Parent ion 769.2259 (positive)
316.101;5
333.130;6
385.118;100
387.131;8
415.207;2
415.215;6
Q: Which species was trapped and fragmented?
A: [2M+H]+
Q: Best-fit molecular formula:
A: C18H16F4N2O3
Q: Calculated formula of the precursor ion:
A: C36H33F8N4O6+
Q: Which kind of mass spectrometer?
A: Bruker timsTOF Pro 2
Q: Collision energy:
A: 20 eV
Q: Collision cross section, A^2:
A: 250.8
